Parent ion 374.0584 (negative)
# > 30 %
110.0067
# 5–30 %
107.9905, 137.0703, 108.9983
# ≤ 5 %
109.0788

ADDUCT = [M+HCOO]-
NEUTRAL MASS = 329.0601
FORMULA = C13H16ClN3O3S
RDBE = 7
SMILES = O=C(NCCCN1C(=O)CCC1=O)NCc1ccc(Cl)s1
INSTRUMENT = Bruker timsTOF Pro 2
COLLISION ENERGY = 60 eV
CCS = 182.5
